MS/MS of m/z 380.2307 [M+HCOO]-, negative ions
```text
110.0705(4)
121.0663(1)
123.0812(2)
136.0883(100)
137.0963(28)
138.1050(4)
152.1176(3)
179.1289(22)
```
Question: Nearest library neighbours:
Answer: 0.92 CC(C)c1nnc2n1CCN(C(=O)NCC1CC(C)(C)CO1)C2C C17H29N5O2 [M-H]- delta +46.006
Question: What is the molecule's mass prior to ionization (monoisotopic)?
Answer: 335.2321
Question: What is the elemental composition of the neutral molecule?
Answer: C17H29N5O2
Question: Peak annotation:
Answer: 138.1050 C7H12N3-; 136.0883 C7H10N3-; 110.0705 C5H8N3-
Question: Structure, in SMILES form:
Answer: CC1CC(CNC(=O)N2CCn3c(C(C)C)nnc3C2C)CCO1
Question: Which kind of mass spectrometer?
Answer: Bruker timsTOF Pro 2
Question: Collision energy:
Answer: 60 eV
Question: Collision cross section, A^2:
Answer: 198.6
